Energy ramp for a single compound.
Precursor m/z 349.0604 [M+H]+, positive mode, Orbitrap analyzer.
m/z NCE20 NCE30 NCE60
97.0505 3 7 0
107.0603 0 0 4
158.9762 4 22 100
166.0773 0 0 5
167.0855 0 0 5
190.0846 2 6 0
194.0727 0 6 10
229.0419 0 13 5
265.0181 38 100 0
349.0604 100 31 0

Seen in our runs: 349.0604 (C16H15Cl2N4O+) tops the low-energy scan, 158.9762 (C7H5Cl2+) tops the high-energy scan.
FORMULA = C16H14Cl2N4O
SMILES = Clc1cccc(Cl)c1COc1cccc(CNc2ncn[nH]2)c1
